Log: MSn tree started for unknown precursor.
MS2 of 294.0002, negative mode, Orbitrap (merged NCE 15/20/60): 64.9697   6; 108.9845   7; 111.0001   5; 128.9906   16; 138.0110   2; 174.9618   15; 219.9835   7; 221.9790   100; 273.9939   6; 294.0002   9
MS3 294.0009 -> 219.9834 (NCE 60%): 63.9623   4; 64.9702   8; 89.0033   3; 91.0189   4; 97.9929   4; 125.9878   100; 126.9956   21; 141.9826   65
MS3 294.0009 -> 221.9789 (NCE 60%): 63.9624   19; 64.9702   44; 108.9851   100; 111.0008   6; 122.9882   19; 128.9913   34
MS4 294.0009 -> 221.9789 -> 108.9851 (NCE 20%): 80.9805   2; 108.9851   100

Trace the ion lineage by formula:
C10H10ClFNO4S- -(FH5O3)-> C10H5ClNOS- -(C4H3NOS)-> C6H2Cl-
How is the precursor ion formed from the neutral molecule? [M-H]-. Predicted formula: C10H11ClFNO4S. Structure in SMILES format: Clc1ccc(S(=O)(=O)N(C)CCC(=O)O)c(F)c1.
